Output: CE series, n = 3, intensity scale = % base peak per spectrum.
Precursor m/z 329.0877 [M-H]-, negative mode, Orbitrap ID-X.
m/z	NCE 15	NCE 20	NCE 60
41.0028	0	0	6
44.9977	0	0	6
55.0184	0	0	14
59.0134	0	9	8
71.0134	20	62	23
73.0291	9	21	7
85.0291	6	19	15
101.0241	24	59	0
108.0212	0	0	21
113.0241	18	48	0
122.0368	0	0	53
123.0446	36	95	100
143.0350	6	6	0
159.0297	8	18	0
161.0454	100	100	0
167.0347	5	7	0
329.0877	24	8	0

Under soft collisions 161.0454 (C6H9O5-) leads; under hard collisions 123.0446 (C7H7O2-) leads.
1. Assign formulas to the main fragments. 161.0454 C6H9O5-, 159.0297 C6H7O5-, 123.0446 C7H7O2-, 122.0368 C7H6O2-, 113.0241 C5H5O3-, 108.0212 C6H4O2-, 101.0241 C4H5O3-, 85.0291 C4H5O2-
2. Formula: C14H18O9
3. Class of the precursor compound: Organic oxygen compounds > Organooxygen compounds > Carbohydrates and carbohydrate conjugates
4. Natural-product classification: Shikimates and Phenylpropanoids > Phenolic acids (C6-C1)
5. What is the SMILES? O=C(O)Cc1cc(O)ccc1OC1OC(CO)C(O)C(O)C1O
6. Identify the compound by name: Phaseoloidin
